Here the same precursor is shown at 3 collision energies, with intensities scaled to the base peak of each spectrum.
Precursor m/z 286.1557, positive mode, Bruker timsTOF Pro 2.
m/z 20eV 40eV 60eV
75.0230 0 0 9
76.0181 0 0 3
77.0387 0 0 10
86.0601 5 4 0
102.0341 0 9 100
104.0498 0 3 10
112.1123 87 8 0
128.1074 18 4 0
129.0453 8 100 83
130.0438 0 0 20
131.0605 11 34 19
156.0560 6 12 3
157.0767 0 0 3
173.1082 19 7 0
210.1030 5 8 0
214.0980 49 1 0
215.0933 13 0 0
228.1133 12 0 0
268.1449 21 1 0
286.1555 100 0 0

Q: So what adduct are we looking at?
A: [M+H]+
Q: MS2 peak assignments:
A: 268.1449 C16H18N3O+; 228.1133 C13H14N3O+; 214.0980 C12H12N3O+; 156.0560 C9H6N3+; 131.0605 C8H7N2+; 129.0453 C8H5N2+; 128.1074 C7H14NO+; 112.1123 C7H14N+
Q: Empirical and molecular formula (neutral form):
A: C16H19N3O2
Q: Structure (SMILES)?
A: CC1COC(C)(C)CN1C(=O)c1cnc2ccccc2n1
Q: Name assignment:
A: 2-[(5S)-2,2,5-trimethylmorpholine-4-carbonyl]quinoxaline
